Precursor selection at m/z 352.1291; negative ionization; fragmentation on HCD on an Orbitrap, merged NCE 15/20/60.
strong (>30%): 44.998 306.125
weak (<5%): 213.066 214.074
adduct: [M+HCOO]-
candidate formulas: C10H18F5N3O2 (-3.3 ppm), C18H17N3O2 (-3.8 ppm), C9H19FN7O2P (-4.2 ppm), C10H19ClFN7O (-4.8 ppm); 16 CHNOPSFCl formulas within 5 ppm
formula: C18H17N3O2
smiles: Cc1ccc(-c2cc(CC(=O)NCc3cccnc3)no2)cc1
